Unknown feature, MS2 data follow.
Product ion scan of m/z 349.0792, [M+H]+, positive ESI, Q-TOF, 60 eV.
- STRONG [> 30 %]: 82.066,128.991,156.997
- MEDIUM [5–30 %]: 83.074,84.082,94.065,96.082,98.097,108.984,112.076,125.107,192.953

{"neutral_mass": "348.0711", "precursor_ion": "C14H19ClFN2O3S+", "fragments": "192.953 C6H3ClFO2S+; 128.991 C6H3ClF+; 108.984 C6H2Cl+; 96.082 C6H10N+; 82.066 C5H8N+", "diagnostic_ions": "84.082 = tetrahydropyridinium (piperidine type)", "formula": "C14H18ClFN2O3S", "rdbe": "6", "groups": "tertiary amine, sulfonamide, benzene ring, piperidine, morpholine, aryl fluoride, aryl chloride", "smiles": "c1(Cl)cccc(S(=O)(=O)N2CCOC3CCN(C)CC32)c1F"}
